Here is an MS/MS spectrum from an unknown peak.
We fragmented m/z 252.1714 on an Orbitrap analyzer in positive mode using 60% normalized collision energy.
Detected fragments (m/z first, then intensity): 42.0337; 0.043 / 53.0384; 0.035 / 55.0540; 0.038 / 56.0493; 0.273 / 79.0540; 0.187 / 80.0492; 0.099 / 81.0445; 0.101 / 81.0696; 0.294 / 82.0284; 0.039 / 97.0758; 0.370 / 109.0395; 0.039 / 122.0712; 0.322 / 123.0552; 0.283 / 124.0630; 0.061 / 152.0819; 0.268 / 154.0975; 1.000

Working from [M+H]+: M = 252.1714 - 1.0073 = 251.1641 Da.
Accurate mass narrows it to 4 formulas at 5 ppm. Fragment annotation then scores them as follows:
C10H22FN3O3 -1.6 ppm, 10%
C13H21N3O2 +3.0 ppm, 100%
C11H26NO3P -3.6 ppm, 10%
Fragment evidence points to C13H21N3O2; deviation +3.0 ppm, 5 rings plus double bonds.
Interpreting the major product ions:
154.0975 C7H12N3O+, loss of C6H10O
152.0819 C7H10N3O+, loss of C6H12O
123.0552 C6H7N2O+, loss of C7H15NO
122.0712 C6H8N3+, loss of C7H14O2
97.0758 C5H9N2+, loss of C8H13NO2
81.0696 C6H9+, loss of C7H13N3O2
56.0493 C3H6N+, loss of C10H16N2O2
Candidate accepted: COc1nc(C)cc(N(C)CC2(O)CCCC2)n1, C13H21N3O2.
